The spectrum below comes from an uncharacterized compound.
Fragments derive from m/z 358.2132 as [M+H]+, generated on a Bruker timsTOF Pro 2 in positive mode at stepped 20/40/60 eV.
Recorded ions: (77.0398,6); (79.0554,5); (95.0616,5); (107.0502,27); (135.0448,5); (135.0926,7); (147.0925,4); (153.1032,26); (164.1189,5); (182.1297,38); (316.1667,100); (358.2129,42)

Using [M+H]+, the arithmetic 358.2132 - 1.0073 gives 357.2059 Da for M.
Accurate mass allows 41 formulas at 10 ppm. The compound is C20H27N3O3 (+1.9 ppm, 9 rings plus double bonds).
Identify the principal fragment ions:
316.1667 C17H22N3O3+, loss of propene (C3H6)
182.1297 C9H16N3O+, loss of C11H12O2
153.1032 C8H13N2O+, loss of C12H15NO2
135.0926 C8H11N2+, loss of C12H17NO3
107.0502 C7H7O+, loss of C13H21N3O2
Our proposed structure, CC(C)Oc1ccccc1CC(=O)N1CC(CO)C(c2cnn(C)c2)C1, matches the formula C20H27N3O3.
